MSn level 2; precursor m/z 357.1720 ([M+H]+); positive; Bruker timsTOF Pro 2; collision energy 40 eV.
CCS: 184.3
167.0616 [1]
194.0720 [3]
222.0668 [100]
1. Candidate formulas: C15H26F2O7 (+0.2 ppm), C22H20N4O (+2.8 ppm), C11H26ClFN8S (-7.4 ppm); 58 CHNOPSFCl formulas within 10 ppm
2. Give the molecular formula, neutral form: C22H20N4O
3. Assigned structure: C(Cc1ccccc1)N(C)C(=O)c1cnn2c(-c3ccccc3)ccnc12
